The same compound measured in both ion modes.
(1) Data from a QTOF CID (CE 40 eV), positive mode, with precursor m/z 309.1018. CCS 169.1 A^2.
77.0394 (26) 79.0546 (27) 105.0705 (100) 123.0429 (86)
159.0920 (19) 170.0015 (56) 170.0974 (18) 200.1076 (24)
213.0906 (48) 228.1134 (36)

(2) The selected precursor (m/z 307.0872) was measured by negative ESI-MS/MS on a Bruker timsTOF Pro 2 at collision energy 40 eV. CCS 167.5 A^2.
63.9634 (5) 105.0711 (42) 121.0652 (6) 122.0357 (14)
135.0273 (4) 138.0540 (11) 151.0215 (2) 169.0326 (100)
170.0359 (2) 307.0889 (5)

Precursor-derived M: 308.0945 from 309.1018 as [M+H]+, 308.0945 from 307.0872 as [M-H]-.
{"formula": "C13H16N4O3S", "fragments": "from the [M-H]- precursor, 169.0326 C8H9O2S-; 135.0273 C8H7S-; 122.0357 C5H4N3O-; 105.0711 C8H9-; 63.9634 O2S-", "smiles": "c1cc(C)cc(S(=O)(=O)Nc2n[nH]c(C)c2C(N)=O)c1C"}
